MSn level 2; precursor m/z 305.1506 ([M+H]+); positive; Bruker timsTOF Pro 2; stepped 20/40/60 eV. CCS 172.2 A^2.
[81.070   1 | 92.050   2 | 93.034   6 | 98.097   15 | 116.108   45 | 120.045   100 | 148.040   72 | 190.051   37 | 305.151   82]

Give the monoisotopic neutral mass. 304.1423. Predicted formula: C16H20N2O4. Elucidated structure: CC1(C)CN(C(=O)CC2Oc3ccccc3NC2=O)CC1O. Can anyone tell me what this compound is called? 2-[2-(4-hydroxy-3,3-dimethylpyrrolidin-1-yl)-2-oxoethyl]-3,4-dihydro-2H-1,4-benzoxazin-3-one.
